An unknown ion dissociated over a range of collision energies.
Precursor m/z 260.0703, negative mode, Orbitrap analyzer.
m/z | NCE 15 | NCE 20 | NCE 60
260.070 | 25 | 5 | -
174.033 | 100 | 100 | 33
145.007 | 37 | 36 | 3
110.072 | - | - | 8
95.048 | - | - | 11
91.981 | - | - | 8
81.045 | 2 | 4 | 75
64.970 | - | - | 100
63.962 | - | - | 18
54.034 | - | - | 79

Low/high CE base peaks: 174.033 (C5H8N3O2S-) / 64.970 (HO2S-).
What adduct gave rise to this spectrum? [M-H]-
State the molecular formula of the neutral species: C9H15N3O4S
Predicted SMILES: CN(C(C)(C)C(=O)O)S(=O)(=O)c1ccnn1C
